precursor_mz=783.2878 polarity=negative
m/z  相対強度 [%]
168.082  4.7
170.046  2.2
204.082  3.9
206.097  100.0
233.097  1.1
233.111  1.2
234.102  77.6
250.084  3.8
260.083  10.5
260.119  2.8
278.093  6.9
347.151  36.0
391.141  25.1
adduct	[2M-H]-
formula	C21H20N4O4
smiles	c1ccccc1-c1ccc(-n2nnc(C(=O)N3CCOCC3C(=O)O)c2C)cc1
name	4-(1-{[1,1'-biphenyl]-4-yl}-5-methyl-1H-1,2,3-triazole-4-carbonyl)morpholine-3-carboxylic acid
instrument	Bruker timsTOF Pro 2
collision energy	60 eV
ccs	279.6
